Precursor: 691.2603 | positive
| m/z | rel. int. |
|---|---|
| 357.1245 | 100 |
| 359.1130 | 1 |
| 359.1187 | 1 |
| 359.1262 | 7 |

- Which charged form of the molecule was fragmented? [2M+Na]+
- If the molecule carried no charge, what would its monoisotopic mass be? 334.1351
- Assigned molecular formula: C17H22N2O3S
- Note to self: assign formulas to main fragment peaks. 357.1245 C17H22N2NaO3S+
- Which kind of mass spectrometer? Bruker timsTOF Pro 2
- Energy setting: 20 eV
- CCS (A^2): 261.4
